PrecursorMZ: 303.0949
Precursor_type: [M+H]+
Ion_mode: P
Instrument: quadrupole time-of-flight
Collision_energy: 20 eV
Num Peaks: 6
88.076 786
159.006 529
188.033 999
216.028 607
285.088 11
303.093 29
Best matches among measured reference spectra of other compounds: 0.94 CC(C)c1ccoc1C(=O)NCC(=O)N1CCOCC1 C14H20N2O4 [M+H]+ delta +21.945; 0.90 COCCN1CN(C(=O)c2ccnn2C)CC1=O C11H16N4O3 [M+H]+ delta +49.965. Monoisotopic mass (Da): 302.0878. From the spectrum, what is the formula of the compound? C13H13F3N2O3. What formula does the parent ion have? C13H14F3N2O3+. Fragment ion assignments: 216.028 C9H5F3NO2+, 188.033 C8H5F3NO+, 159.006 C7H2F3O+, 88.076 C4H10NO+. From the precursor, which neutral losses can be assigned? C4H9NO (morpholine) to 216.028. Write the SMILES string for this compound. O=C(NCC(=O)N1CCOCC1)c1ccc(F)c(F)c1F.
